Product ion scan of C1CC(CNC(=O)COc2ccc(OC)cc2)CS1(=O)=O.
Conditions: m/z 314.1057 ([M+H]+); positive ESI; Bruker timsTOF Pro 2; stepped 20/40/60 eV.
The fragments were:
77.0397 93 C6H5+
107.0498 94 C7H7O+
109.0286 34 C6H5O2+
126.0358 42
137.0598 100 C8H9O2+
150.0563 36 C8H8NO2+
162.0587 100 C6H12NO2S+
314.1083 34 C14H20NO5S+
